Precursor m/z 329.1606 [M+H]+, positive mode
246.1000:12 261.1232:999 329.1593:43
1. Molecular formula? C17H20N4O3
2. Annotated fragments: 261.1232 C14H17N2O3+
3. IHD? 10
4. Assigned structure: COc1ccc(OC)c2c1cc(C(=O)NCCn1ccnc1)n2C
5. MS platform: Orbitrap ID-X
6. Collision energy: 20% (normalized)
